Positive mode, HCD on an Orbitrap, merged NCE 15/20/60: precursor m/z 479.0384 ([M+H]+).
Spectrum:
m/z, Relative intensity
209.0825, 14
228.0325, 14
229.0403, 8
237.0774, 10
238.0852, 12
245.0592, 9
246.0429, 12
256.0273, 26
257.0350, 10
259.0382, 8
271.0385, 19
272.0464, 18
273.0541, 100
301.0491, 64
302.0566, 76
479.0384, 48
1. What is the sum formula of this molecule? C20H13ClF2N4O4S
2. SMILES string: COc1ncc(-c2ccc3ncc(Cl)c(=O)n3c2)cc1NS(=O)(=O)c1ccc(F)cc1F
3. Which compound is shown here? PI3K/mTOR Inhibitor-2
